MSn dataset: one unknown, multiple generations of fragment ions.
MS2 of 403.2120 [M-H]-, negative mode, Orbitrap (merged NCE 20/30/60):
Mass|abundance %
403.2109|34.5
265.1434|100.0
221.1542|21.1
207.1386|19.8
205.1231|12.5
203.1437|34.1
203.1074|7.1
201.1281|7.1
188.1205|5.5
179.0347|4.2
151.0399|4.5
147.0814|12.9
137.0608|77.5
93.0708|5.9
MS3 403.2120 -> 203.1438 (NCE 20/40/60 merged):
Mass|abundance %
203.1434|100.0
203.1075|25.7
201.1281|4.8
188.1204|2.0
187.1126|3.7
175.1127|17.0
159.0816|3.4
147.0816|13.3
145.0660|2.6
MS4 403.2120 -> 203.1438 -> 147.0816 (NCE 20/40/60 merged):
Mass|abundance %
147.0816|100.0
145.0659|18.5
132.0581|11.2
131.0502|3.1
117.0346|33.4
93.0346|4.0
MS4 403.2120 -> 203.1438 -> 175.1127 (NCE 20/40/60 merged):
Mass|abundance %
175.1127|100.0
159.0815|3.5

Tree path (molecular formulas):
C23H31O6- -(C9H12O5)-> C14H19O- -(C4H8)-> C10H11O-
C23H31O6- -(C9H12O5)-> C14H19O- -(C2H4)-> C12H15O-
1. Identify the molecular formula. C23H32O6
2. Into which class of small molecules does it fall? Lipids and lipid-like molecules > Fatty Acyls > Fatty acid esters
3. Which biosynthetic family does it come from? Terpenoids; Sesquiterpenoids; Drimane sesquiterpenoids
4. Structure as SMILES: CC=CC=CC=CC(=O)OC1C=C(CO)C(O)(C(=O)O)C2(C)CCCC(C)(C)C12
5. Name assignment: Ustusoic acid A
